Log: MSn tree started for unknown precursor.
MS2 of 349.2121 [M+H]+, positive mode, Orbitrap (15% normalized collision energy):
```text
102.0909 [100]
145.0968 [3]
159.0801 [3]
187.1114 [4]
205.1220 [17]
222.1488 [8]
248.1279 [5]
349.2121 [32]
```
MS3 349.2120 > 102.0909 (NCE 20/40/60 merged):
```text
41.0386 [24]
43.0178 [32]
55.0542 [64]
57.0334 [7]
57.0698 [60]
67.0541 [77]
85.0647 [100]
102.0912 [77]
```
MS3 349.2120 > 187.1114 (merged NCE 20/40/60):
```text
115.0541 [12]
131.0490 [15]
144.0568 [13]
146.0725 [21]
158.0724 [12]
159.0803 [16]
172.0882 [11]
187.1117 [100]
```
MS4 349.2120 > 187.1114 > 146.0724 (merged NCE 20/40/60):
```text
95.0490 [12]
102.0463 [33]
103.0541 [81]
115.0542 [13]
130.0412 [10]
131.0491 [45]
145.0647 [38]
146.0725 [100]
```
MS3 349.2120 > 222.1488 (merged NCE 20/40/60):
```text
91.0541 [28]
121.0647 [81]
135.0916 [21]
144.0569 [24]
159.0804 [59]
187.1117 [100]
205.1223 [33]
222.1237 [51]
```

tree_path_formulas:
C19H29N2O4+ -(C14H17NO3)-> C5H12NO+
C19H29N2O4+ -(C6H14N2O3)-> C13H15O+ -(C3H5)-> C10H10O+
C19H29N2O4+ -(C6H9NO2)-> C13H20NO2+
- Top-ranked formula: C19H28N2O4
- Structural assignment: COc1ccc(C2(CNC(=O)NC3CCOCC3)CCOCC2)cc1
